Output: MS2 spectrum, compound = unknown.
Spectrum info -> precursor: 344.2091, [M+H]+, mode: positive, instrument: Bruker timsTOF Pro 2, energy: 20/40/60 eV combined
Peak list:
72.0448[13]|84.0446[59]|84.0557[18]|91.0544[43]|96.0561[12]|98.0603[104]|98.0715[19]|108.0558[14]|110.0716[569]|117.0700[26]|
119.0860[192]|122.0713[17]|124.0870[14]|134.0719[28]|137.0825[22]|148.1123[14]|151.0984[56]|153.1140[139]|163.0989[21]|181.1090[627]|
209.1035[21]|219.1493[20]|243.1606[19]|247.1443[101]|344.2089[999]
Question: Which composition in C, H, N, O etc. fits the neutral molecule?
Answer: C18H25N5O2
Question: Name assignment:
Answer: 2-[2-(3-methyl-1H-1,2,4-triazol-5-yl)morpholin-4-yl]-N-[2-(2-methylphenyl)ethyl]acetamide
Question: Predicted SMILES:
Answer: Cc1n[nH]c(C2CN(CC(=O)NCCc3ccccc3C)CCO2)n1
